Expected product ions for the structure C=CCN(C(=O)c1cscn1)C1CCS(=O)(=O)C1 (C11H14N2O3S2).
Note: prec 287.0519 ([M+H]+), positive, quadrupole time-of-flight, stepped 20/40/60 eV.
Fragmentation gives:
83.9906 15
111.0017 2
111.9857 100
126.0377 9
153.0125 4
154.0201 3
161.1080 3
181.0435 4
194.0878 2
221.0751 4
229.0104 3
287.0525 62
